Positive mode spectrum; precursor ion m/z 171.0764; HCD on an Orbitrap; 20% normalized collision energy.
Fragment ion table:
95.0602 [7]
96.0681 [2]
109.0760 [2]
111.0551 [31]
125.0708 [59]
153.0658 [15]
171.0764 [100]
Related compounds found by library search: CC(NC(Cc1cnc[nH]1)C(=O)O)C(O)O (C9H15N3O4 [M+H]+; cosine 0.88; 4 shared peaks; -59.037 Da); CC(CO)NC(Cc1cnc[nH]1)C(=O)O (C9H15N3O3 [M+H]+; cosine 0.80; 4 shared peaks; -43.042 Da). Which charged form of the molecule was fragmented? [M+H]+. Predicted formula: C7H10N2O3. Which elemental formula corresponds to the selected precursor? C7H11N2O3+. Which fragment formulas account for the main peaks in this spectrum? 153.0658 C7H9N2O2+; 125.0708 C6H9N2O+; 111.0551 C5H7N2O+; 95.0602 C5H7N2+. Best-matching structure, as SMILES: Cn1cc(CC(O)C(=O)O)cn1.
